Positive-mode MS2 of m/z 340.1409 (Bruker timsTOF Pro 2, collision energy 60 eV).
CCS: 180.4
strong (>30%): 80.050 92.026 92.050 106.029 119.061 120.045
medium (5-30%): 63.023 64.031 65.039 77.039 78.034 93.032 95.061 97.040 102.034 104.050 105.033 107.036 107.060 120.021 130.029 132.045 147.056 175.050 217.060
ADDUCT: [M+H]+
FORMULA: C17H17N5O3
PRECURSOR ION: C17H18N5O3+
FRAGMENTS: 92.050 C6H6N+, 92.026 C4H2N3+, 80.050 C5H6N+
DIAGNOSTIC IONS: 77.039 = phenyl
SMILES: Cc1nc(COc2cccc(C(=O)N3CCc4[nH]ncc4C3)c2)no1
